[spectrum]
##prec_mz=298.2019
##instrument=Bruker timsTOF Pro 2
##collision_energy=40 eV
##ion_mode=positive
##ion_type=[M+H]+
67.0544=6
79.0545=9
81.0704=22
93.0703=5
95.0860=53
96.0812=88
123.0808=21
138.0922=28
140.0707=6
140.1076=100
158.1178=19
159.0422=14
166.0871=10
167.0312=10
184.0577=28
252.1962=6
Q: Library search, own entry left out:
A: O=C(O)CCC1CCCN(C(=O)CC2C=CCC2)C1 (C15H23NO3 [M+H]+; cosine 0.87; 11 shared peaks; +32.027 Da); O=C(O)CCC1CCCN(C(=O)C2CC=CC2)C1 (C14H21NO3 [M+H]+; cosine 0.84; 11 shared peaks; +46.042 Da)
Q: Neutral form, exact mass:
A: 297.1940
Q: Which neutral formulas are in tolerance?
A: C16H27NO4 (+2.1 ppm), C17H23N5 (-2.4 ppm), C14H29F2NOS (+2.8 ppm), C14H24FN5O (-6.3 ppm), C17H28FNS (+6.6 ppm); 11 CHNOPSFCl formulas within 10 ppm
Q: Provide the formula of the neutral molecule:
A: C16H27NO4
Q: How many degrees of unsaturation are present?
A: 4
Q: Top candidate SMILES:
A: O=C(O)CCC1CCCN(C(=O)C(O)C2CCCCC2)C1
